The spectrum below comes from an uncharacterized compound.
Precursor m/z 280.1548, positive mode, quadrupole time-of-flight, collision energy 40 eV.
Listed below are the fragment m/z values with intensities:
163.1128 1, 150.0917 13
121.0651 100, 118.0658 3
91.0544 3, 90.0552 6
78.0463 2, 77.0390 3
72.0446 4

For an [M+H]+ ion, the uncharged species has mass 280.1548 - 1.0073 = 279.1475 Da.
Within 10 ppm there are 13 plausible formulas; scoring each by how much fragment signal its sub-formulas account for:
C15H21NO4 +1.7 ppm, 100%
C16H17N5 -3.1 ppm, 95%
C13H18FN5O -7.2 ppm, 100%
C15H22ClN3 -9.7 ppm, 93%
Tie-break: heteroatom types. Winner C15H21NO4 (+1.7 ppm, RDBE 6); runner-up C13H18FN5O needs more element kinds.
Major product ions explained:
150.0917 C9H12NO+, loss of C6H10O3
121.0651 C8H9O+, loss of C7H13NO3; methoxybenzyl
118.0658 C8H8N+, loss of C7H14O4
91.0544 C7H7+, loss of C8H15NO4; benzyl/tropylium
90.0552 C3H8NO2+, loss of C12H14O2
77.0390 C6H5+, loss of C9H17NO4; phenyl
72.0446 C3H6NO+, loss of C12H16O3
Substructure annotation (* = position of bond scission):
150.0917 *CNC(=O)Cc1ccc(*)cc1
121.0651 *Cc1ccc(OC)cc1
91.0544 *Cc1ccc(*)cc1
90.0552 *NCCC(=O)O*
Identification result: propan-2-yl 3-[2-(4-methoxyphenyl)acetamido]propanoate (C15H21NO4) with SMILES COc1ccc(CC(=O)NCCC(=O)OC(C)C)cc1.
